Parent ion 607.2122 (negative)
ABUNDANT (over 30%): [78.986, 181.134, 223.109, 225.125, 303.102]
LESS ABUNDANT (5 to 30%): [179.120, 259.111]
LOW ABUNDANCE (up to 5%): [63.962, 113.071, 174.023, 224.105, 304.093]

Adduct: [2M-H]-
Formula: C12H20N2O5S
Fragments: 303.102 C12H19N2O5S-; 225.125 C11H17N2O3-; 223.109 C11H15N2O3-; 181.134 C10H17N2O-; 78.986 CH3O2S-
Smiles: CS(=O)(=O)N1CCCC1C(=O)N1CCCC(C(=O)O)C1
Instrument: Bruker timsTOF Pro 2
Collision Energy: 60 eV
Ccs: 234.5
